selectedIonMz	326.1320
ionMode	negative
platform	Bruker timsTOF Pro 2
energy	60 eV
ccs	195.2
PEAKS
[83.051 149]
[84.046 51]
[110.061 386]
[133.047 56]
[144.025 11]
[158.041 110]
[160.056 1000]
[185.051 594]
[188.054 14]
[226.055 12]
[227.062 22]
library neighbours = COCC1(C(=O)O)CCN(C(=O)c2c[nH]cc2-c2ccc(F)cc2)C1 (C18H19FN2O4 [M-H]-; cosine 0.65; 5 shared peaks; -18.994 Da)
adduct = [M-H]-
candidate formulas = C13H21F4N3S (+0.1 ppm), C12H26ClN3O3S (+2.9 ppm), C18H18FN3O2 (+3.0 ppm), C9H22ClN7O4 (-8.9 ppm), C11H23F2N5S2 (+9.1 ppm); 42 CHNOPSFCl formulas within 10 ppm
formula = C18H18FN3O2
precursor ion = C18H17FN3O2-
name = N-{1-[4-(4-fluorophenyl)-1H-pyrrole-3-carbonyl]azetidin-3-yl}cyclopropanecarboxamide
smiles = C(=O)(c1c[nH]cc1-c1ccc(F)cc1)N1CC(NC(=O)C2CC2)C1
